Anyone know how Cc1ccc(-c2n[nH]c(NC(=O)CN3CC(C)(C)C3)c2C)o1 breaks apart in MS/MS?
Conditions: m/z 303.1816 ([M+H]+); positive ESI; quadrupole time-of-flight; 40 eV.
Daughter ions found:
strong (>30%): 98.0968 [C6H12N+] 190.0980 [C10H12N3O+]
medium (5-30%): 178.0979 [C9H12N3O+] 148.0871 [C8H10N3+]
weak (<5%): 69.0707 [C5H9+] 119.0612 [C7H7N2+] 218.0935 [C11H12N3O2+] 136.0869 [C7H10N3+] 147.0793 86.0967 [C5H12N+]
Ion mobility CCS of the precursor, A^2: 180.3
